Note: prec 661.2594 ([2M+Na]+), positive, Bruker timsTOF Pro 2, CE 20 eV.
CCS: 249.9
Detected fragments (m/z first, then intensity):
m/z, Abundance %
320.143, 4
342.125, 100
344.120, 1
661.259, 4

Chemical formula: C16H21N3O2S
What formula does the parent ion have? C32H42N6NaO4S2+
